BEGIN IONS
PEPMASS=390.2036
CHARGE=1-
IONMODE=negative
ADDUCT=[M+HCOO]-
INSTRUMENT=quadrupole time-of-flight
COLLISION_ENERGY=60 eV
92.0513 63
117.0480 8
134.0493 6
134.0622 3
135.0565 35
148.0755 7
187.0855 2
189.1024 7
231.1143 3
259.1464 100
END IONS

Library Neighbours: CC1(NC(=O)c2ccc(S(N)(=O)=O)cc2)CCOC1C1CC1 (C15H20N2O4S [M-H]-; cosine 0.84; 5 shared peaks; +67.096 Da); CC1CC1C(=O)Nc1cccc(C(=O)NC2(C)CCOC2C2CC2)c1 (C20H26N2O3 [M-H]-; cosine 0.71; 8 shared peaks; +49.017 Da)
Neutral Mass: 345.2052
Formula: C19H27N3O3
Fragments: 259.1464 C15H19N2O2-; 135.0565 C7H7N2O-; 134.0493 C7H6N2O-; 117.0480 C7H5N2-; 92.0513 C6H6N-
Smiles: CC(C)NC(=O)Nc1cccc(C(=O)NC2(C)CCOC2C2CC2)c1
